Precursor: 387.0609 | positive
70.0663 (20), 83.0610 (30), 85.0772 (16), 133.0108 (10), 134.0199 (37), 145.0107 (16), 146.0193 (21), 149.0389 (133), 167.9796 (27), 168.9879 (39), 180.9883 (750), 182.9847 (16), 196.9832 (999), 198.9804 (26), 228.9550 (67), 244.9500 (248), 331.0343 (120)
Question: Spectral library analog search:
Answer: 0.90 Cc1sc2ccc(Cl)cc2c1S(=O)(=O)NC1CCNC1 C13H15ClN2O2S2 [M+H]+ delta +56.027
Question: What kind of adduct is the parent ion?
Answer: [M+H]+
Question: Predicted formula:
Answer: C16H19ClN2O3S2
Question: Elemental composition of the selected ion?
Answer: C16H20ClN2O3S2+
Question: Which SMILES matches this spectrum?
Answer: CCC(=O)N1CCC(NS(=O)(=O)c2c(C)sc3ccc(Cl)cc23)C1
Question: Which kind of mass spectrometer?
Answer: Bruker timsTOF Pro 2
Question: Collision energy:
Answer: 40 eV
Question: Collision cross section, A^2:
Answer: 183.7
